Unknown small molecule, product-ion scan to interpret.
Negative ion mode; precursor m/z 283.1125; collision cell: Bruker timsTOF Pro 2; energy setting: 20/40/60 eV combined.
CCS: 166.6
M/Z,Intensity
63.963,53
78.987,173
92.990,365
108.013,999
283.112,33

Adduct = [M-H]-
Fragments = 108.013 C2H6NO2S-; 92.990 CH3NO2S-; 78.987 CH3O2S-; 63.963 O2S-
Formula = C13H20N2O3S
Rdbe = 5
Groups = amide, sulfonamide, benzene ring
Name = 2-(methylsulfamoyl)-N-(1-phenylbutyl)acetamide
Smiles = CCCC(NC(=O)CS(=O)(=O)NC)c1ccccc1
